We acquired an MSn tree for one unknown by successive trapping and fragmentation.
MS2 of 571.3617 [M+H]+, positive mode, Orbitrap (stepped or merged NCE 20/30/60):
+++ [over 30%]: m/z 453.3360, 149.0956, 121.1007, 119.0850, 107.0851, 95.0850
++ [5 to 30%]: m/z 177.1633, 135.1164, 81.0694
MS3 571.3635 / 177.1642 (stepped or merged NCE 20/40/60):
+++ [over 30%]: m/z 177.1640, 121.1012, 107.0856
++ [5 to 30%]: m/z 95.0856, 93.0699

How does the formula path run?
C34H51O7+, minus C21H30O7 gives C13H21+
Formula: C34H50O7. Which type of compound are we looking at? Triterpenoids. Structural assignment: CC1(C(=O)O)CCC2(C)CCC3(C)C(=CC(=O)C4C5(C)CCC(OC(=O)CCC(=O)O)C(C)(C)C5CCC43C)C2C1. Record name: carbenoxolone.
